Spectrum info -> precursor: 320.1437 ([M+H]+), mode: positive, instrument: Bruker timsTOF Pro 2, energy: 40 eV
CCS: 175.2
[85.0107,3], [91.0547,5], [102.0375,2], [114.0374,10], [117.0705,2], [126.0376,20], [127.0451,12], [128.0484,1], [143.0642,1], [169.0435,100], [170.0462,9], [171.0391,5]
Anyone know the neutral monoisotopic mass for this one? 319.1354. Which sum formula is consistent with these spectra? C16H21N3O2S. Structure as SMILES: C(CO)(Cc1ccccc1)NC(=O)NCc1sc(C)nc1C.
